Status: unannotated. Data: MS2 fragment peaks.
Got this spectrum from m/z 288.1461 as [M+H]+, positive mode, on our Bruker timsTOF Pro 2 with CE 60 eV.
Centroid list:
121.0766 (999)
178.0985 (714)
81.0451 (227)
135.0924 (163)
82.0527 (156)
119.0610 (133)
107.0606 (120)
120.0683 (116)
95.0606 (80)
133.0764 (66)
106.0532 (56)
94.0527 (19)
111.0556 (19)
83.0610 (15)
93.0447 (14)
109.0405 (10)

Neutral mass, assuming [M+H]+: 288.1461 - 1.0073 = 287.1388 Da.
Accurate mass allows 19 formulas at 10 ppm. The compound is C14H17N5O2 (+2.1 ppm, 9 rings plus double bonds).
Working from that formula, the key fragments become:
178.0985 C9H12N3O+, loss of C5H6N2O
135.0924 C8H11N2+, loss of C6H7N3O2
121.0766 C7H9N2+, loss of C7H9N3O2
120.0683 C7H8N2+, loss of C7H10N3O2
119.0610 C7H7N2+, loss of C7H11N3O2
107.0606 C6H7N2+, loss of C8H11N3O2
95.0606 C5H7N2+, loss of C9H11N3O2
82.0527 C4H6N2+, loss of C10H12N3O2
81.0451 C4H5N2+, loss of C10H13N3O2
Assign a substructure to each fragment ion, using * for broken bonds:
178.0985 *C(=O)NCC1CCn2ccnc2C1
135.0924 *CC1CCn2ccnc2C1
121.0766 *C1CCn2ccnc2C1
120.0683 *C1CCn2ccnc2C1
Answer: N-({5H,6H,7H,8H-imidazo[1,2-a]pyridin-7-yl}methyl)-6-methoxypyridazine-3-carboxamide; C14H17N5O2; C(=O)(NCC1CCn2ccnc2C1)c1ccc(OC)nn1
